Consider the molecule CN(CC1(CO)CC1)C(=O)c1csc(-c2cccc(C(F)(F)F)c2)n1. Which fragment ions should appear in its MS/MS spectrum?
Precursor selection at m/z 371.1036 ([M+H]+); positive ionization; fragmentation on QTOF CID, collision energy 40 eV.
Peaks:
m/e | Rel. Int.
287.0469 | 2
274.0156 | 6
269.0367 | 5
256.0044 | 100
228.0098 | 12
